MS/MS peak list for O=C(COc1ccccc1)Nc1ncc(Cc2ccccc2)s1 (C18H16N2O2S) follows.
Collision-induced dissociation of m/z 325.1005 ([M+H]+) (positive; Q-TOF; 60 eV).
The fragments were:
#peak_mz,INTENSITY,annotation
77.0385,495,C6H5+
79.0544,67,C6H7+
91.0546,999,C7H7+
113.0170,53,C4H5N2S+
115.0547,231,
125.0175,49,C5H5N2S+
130.0655,291,
147.0264,166,
176.0534,57,C10H10NS+
189.0500,88,C10H9N2S+
203.0640,159,C11H11N2S+
217.0430,57,C11H9N2OS+
CCS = 181.1
